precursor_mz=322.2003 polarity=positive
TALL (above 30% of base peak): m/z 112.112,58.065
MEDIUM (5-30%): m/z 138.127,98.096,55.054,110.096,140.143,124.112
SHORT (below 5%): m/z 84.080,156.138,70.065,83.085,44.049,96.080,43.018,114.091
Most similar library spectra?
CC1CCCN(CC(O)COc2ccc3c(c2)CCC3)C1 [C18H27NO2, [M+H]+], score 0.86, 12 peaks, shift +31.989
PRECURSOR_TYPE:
[M+H]+
Candidate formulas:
C19H28FNS (+1.2 ppm), C11H24FN7O3 (+1.7 ppm), C16H29F2NOS (-2.4 ppm), C18H27NO4 (-3.1 ppm); 7 CHNOPSFCl formulas within 5 ppm
Give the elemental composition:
C18H27NO4
Which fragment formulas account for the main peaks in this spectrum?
140.143 C9H18N+; 138.127 C9H16N+; 124.112 C8H14N+; 112.112 C7H14N+; 110.096 C7H12N+; 98.096 C6H12N+; 58.065 C3H8N+; 55.054 C4H7+
Product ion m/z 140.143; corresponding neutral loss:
C9H10O4
Predicted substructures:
ketone, alcohol, methoxy, tertiary amine, benzene ring
Proposed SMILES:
O=C(C)c1ccc(OCC(O)CN2CCCCCC2)c(OC)c1
Instrument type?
Orbitrap ID-X
Collision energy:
NCE 60%
